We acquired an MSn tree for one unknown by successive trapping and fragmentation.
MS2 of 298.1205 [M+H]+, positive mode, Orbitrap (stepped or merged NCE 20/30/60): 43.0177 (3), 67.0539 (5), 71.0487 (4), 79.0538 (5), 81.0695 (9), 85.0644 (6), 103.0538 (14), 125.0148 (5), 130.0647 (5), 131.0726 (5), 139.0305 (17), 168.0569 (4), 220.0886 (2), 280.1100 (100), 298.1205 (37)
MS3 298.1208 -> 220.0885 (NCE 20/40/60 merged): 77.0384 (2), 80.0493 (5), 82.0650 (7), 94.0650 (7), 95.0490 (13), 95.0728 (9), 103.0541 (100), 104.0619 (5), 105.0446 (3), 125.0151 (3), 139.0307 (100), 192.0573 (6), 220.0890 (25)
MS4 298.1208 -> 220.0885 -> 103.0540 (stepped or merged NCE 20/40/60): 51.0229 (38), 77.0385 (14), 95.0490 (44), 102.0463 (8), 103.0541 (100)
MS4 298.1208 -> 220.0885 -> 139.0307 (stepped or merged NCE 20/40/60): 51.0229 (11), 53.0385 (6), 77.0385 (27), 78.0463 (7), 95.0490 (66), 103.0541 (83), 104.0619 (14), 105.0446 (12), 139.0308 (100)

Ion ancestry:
C15H21ClNO3+ -(C2H6O3)-> C13H15ClN+ -(C5H8ClN)-> C8H7+
C15H21ClNO3+ -(C2H6O3)-> C13H15ClN+ -(C5H7N)-> C8H8Cl+
Provide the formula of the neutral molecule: C15H20ClNO3. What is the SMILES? O=C(O)CC1CCN(CC(O)c2cccc(Cl)c2)CC1.
